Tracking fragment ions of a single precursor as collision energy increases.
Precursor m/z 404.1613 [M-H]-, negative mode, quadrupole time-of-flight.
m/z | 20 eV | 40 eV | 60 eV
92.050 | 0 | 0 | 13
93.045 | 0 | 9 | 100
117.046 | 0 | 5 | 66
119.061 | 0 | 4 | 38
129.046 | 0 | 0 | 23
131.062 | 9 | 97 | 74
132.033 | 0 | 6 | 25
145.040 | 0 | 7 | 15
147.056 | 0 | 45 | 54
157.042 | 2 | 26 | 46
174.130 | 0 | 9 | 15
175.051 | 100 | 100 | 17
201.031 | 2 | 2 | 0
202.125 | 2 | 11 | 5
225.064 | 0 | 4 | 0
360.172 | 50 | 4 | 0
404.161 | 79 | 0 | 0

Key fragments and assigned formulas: 360.172 C22H22N3O2-; 202.125 C13H16NO-; 175.051 C9H7N2O2-; 174.130 C12H16N-; 157.042 C9H5N2O-; 147.056 C8H7N2O-; 145.040 C8H5N2O-; 131.062 C8H7N2-. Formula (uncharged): C23H23N3O4. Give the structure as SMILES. CC(C)c1ccc(N2CCC(C(=O)OCc3cc(=O)n4ccccc4n3)C2=O)cc1.
